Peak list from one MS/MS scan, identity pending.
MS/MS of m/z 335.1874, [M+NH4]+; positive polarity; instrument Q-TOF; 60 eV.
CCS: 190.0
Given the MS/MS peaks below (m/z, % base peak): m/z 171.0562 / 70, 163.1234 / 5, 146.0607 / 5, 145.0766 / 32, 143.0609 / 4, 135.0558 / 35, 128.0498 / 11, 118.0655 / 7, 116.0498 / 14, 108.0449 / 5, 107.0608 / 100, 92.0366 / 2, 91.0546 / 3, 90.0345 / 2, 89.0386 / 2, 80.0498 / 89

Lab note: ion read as [M+NH4]+, so M = 335.1874 - 18.0338 = 317.1536 Da.
Of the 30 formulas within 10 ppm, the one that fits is C17H20FN3O2 (-1.2 ppm, RDBE 9).
Consistent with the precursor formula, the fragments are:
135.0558 C7H7N2O+, loss of C10H17FN2O
128.0498 C9H6N+, loss of C8H18FN3O2
118.0655 C8H8N+, loss of C9H16FN3O2
116.0498 C8H6N+, loss of C9H18FN3O2
107.0608 C6H7N2+, loss of C11H17FN2O2
The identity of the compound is C1COc2ccc(F)cc2C1NC(=O)c1cc(C(C)C)n(C)n1, formula C17H20FN3O2.
